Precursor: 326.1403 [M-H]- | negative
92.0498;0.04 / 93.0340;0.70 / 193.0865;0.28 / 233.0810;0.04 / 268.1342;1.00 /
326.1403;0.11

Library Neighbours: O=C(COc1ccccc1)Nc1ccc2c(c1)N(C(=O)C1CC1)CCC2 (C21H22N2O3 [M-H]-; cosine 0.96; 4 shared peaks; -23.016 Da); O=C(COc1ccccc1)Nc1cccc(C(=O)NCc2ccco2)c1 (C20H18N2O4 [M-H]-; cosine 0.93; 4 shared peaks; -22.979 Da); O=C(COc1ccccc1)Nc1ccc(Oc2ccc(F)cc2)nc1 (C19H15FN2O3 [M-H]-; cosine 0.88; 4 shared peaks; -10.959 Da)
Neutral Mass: 327.1471
Formula: C19H21NO4
Fragments: 268.1342 C17H18NO2-, 233.0810 C13H13O4-, 93.0340 C6H5O-
Groups: amide; benzene ring
Smiles: O=C(COc1ccccc1)Nc1cccc(OCC2CCCO2)c1
Instrument: Orbitrap ID-X
Collision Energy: NCE 30%
